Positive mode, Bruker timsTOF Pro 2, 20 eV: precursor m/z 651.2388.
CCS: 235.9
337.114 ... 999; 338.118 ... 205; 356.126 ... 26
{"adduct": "[2M+Na]+", "formula": "C15H17F3N2O2", "precursor_ion": "C30H34F6N4NaO4+", "rdbe": "7"}
